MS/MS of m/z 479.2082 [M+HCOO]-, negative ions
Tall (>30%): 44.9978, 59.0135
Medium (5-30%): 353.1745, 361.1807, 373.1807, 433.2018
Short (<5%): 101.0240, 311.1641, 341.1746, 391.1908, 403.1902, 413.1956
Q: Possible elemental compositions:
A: C14H29F3N6O6 (-0.2 ppm), C24H31FO6 (-1.1 ppm), C15H37Cl2N6O2P (+1.7 ppm), C16H33ClF2N4O5 (-1.7 ppm), C17H28F2N6O5 (+2.5 ppm); 70 CHNOPSFCl formulas within 5 ppm
Q: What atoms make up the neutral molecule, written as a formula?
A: C24H31FO6
Q: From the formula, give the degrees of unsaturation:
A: 9
Q: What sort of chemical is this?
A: Pregnane steroids
Q: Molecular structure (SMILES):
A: CC(=O)OCC(=O)C1(O)C(C)CC2C3CCC4=CC(=O)C=CC4(C)C3(F)C(O)CC21C
Q: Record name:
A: Dexamethasone acetate
Q: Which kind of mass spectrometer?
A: Orbitrap ID-X
Q: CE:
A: NCE 20
